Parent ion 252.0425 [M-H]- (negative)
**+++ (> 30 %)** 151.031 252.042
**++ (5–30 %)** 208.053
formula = C12H12ClNO3
fragments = 208.053 C11H11ClNO-, 151.031 C9H8Cl-
smiles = CN1C(=O)CC(C(=O)O)C1c1cccc(Cl)c1
instrument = Orbitrap ID-X
collision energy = NCE 20%
